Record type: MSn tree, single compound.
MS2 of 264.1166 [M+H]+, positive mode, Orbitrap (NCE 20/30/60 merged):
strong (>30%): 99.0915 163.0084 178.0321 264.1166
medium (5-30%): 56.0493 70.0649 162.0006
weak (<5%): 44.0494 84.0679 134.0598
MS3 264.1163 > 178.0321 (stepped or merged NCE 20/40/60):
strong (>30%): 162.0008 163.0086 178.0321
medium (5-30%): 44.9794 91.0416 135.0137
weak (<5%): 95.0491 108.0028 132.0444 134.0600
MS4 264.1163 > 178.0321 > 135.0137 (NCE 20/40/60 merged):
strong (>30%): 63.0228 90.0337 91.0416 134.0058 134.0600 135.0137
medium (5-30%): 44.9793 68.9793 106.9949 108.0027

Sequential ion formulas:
C13H18N3OS+ -(C4H10N2)-> C9H8NOS+ -(C2H3O)-> C7H5NS+
Question: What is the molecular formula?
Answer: C13H17N3OS
Question: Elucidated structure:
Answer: COc1ccc2nc(CN3CCNCC3)sc2c1
